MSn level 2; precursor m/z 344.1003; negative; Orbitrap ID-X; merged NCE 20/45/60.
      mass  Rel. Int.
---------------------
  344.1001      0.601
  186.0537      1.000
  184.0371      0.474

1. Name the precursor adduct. [M-H]-
2. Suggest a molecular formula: C18H14F3N3O
3. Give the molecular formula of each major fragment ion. 184.0371 C9H5F3N-
4. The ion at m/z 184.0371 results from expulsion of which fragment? C9H8N2O
5. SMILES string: O=C(Cc1c[nH]c2ncccc12)N1CCc2c1cccc2C(F)(F)F
